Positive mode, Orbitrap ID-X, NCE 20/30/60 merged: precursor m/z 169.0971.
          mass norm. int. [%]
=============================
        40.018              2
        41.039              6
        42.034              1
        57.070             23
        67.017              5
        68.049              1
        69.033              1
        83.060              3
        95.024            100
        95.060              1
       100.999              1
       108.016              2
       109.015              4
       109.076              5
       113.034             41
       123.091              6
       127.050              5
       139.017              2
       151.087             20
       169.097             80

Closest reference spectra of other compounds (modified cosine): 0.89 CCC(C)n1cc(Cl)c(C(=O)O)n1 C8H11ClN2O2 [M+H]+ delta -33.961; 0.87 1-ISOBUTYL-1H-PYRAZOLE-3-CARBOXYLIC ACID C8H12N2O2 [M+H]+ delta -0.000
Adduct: [M+H]+
What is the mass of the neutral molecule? 168.0899
Which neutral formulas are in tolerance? C8H12N2O2 (-0.3 ppm)
Which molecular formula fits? C8H12N2O2
Assign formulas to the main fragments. 151.087 C8H11N2O+, 123.091 C7H11N2+, 113.034 C4H5N2O2+, 95.024 C4H3N2O+, 57.070 C4H9+
What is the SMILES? CCC(C)n1ccc(C(=O)O)n1
